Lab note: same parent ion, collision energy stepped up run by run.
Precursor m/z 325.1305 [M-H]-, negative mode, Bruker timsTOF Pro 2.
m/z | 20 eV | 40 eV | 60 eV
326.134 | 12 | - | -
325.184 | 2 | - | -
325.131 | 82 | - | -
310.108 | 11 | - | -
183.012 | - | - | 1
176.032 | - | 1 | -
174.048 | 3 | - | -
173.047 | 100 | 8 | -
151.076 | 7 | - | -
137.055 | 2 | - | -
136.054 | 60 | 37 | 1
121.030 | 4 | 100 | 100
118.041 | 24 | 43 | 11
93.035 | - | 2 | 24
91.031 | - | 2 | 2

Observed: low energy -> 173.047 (C8H5N4O-) base peak; high energy -> 121.030 (C7H5O2-) base peak.
1. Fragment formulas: 310.108 C16H14N4O3-, 173.047 C8H5N4O-, 121.030 C7H5O2-, 118.041 C6H4N3-, 93.035 C6H5O-
2. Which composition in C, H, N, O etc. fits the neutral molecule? C17H18N4O3
3. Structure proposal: COc1ccc(CC(=O)NCc2nnc3ccccn23)cc1OC
